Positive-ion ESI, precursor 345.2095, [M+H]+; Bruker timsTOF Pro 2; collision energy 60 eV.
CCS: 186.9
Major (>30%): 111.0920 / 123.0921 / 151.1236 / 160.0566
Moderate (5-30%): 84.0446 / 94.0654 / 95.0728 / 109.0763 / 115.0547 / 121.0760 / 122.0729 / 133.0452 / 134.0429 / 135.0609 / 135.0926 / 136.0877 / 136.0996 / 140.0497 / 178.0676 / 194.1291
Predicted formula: C19H25FN4O. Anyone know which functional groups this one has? urea, benzene ring, pyrazole, aryl fluoride. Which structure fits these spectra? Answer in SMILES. C(CC)(NC(=O)N1CCc2cc(F)ccc2C1)c1c(C)nn(C)c1C.
